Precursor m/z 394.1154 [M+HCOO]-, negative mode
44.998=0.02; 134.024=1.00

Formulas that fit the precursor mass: C18H15N5O3 (-0.8 ppm), C8H21F2N7O2S2 (+1.6 ppm), C13H24ClN5S2 (+3.0 ppm); 39 CHNOPSFCl formulas within 5 ppm. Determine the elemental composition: C18H15N5O3. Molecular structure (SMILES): Cn1nc(-c2ccncc2)cc1CNC(=O)c1cc(-c2ccco2)on1. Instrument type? Orbitrap ID-X. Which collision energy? NCE 20%.
